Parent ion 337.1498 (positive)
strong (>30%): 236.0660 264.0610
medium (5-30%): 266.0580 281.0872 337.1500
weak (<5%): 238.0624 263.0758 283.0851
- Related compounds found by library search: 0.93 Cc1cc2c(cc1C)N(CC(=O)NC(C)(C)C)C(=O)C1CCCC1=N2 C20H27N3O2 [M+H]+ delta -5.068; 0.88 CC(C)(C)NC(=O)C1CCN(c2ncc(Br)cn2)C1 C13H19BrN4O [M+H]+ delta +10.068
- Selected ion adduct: [M+H]+
- Candidate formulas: C16H21FN4OS (+1.5 ppm), C15H23ClF2N2O2 (+2.7 ppm), C13H19F3N4O3 (+4.8 ppm); 52 CHNOPSFCl formulas within 10 ppm
- Empirical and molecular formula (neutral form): C16H21FN4OS
- What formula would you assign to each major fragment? 281.0872 C12H14FN4OS+; 264.0610 C12H11FN3OS+; 236.0660 C11H11FN3S+
- Unsaturation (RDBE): 8
- Deduced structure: CN(CC(=O)NC(C)(C)C)c1nnc(Cc2ccccc2F)s1
- MS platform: Bruker timsTOF Pro 2
- Which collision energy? 20 eV
- CCS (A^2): 185.0
